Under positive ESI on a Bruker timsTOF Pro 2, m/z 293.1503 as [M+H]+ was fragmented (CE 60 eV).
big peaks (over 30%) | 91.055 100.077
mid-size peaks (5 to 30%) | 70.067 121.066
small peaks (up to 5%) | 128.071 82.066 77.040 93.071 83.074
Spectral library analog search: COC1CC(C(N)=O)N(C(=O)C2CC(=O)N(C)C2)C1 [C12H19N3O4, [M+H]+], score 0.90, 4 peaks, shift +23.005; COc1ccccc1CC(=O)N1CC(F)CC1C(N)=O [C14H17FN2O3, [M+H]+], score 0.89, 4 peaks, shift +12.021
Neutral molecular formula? C15H20N2O4
Q: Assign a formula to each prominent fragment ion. 100.077 C5H10NO+, 91.055 C7H7+, 70.067 C4H8N+
Structurally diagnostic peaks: 91.055 = benzyl/tropylium; 77.040 = phenyl; 70.067 = pyrrolinium (proline/pyrrolidine immonium)
Write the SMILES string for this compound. COc1ccccc1CNC(=O)CN1CCCC1C(=O)O
Common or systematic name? 1-({[(2-methoxyphenyl)methyl]carbamoyl}methyl)pyrrolidine-2-carboxylic acid
